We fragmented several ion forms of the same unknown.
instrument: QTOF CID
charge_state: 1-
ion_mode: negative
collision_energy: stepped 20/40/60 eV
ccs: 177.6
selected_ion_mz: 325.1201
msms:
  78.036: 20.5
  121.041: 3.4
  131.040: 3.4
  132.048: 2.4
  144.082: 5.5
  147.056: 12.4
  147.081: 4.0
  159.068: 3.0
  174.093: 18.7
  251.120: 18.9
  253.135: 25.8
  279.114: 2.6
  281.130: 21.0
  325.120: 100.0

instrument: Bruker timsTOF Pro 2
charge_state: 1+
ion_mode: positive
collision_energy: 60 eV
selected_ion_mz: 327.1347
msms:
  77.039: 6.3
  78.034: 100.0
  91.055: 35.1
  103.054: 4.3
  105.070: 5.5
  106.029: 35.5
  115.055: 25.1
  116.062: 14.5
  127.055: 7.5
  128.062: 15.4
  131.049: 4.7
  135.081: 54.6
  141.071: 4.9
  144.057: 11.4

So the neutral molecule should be 326.1274 from 325.1201 as [M-H]-; 326.1274 from 327.1347 as [M+H]+.
1. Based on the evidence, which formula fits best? C18H18N2O4
2. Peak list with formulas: from the [M+H]+ precursor, 135.081 C9H11O+, 115.055 C9H7+, 106.029 C6H4NO+, 91.055 C7H7+, 78.034 C5H4N+
3. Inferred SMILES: COc1ccc2c(c1)N(C(=O)c1ccnc(C(=O)O)c1)CCCC2
